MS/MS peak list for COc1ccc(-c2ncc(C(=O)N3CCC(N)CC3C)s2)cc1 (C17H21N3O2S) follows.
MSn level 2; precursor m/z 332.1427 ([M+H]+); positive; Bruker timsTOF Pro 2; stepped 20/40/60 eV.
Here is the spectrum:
332.1440; 999 = C17H22N3O2S+
218.0280; 371 = C11H8NO2S+
192.0488; 101 = C10H10NOS+
190.0330; 385 = C10H8NOS+
177.0250; 46 = C9H7NOS+
149.0302; 40 = C8H7NS+
133.0531; 143
99.0559; 52 = C4H7N2O+
